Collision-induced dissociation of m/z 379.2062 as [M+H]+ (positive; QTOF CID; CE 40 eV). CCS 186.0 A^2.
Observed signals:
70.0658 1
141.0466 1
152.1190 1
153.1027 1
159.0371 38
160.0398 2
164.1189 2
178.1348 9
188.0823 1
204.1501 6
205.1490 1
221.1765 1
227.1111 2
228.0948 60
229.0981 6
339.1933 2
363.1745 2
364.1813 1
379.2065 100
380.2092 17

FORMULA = C18H24F2N6O
SMILES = c1(C(=O)N2CCN(c3cc(C)nc(C(C)C)n3)CC2)cnn(C)c1C(F)F
